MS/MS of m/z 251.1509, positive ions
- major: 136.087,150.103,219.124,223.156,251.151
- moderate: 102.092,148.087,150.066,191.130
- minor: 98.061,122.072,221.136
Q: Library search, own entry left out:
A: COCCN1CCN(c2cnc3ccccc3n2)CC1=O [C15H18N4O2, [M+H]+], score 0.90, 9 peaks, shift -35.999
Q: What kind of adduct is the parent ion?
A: [M+H]+
Q: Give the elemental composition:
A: C12H18N4O2
Q: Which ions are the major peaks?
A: 223.156 C11H19N4O+, 219.124 C11H15N4O+, 150.103 C8H12N3+, 148.087 C8H10N3+, 136.087 C7H10N3+
Q: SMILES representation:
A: COCCN1CCN(c2nccc(C)n2)CC1=O
Q: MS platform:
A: Bruker timsTOF Pro 2
Q: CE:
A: 20 eV
Q: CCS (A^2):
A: 157.9
